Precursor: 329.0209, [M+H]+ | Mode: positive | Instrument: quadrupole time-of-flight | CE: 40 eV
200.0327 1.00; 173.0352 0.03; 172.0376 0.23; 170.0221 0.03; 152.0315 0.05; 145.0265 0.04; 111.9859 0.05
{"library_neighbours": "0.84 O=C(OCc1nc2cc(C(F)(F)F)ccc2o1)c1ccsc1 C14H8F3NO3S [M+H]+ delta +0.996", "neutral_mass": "328.0129", "formula": "C13H7F3N2O3S", "fragments": "200.0327 C9H5F3NO+; 172.0376 C8H5F3N+; 170.0221 C8H3F3N+", "smiles": "c12ccc(C(F)(F)F)cc1nc(COC(=O)c1cscn1)o2", "name": "[5-(trifluoromethyl)-1,3-benzoxazol-2-yl]methyl 1,3-thiazole-4-carboxylate"}
